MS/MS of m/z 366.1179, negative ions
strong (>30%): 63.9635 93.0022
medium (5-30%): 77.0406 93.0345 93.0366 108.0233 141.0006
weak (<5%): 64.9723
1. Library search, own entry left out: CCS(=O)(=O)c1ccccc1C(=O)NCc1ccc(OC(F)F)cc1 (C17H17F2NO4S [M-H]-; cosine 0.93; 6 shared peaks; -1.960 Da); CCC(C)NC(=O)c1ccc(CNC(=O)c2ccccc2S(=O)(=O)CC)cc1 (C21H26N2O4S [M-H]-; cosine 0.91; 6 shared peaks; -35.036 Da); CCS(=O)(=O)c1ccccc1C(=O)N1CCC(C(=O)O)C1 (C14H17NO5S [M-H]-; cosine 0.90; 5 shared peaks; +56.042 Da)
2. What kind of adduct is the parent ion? [M-H]-
3. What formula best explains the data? C21H21NO3S
4. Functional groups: amide, sulfone, benzene ring
5. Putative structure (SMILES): CCS(=O)(=O)c1ccccc1C(=O)NC(C)c1ccc2ccccc2c1
6. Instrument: Bruker timsTOF Pro 2
7. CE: 60 eV
8. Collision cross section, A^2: 190.2
